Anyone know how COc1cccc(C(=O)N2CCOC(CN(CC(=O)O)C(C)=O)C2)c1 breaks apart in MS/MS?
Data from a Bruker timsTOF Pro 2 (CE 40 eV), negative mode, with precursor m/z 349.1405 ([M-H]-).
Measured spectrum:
msms = {307.129: 34, 275.104: 8, 247.109: 100, 194.083: 46, 192.066: 37, 151.040: 64, 107.050: 45, 72.044: 34}
Ion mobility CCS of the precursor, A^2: 177.8
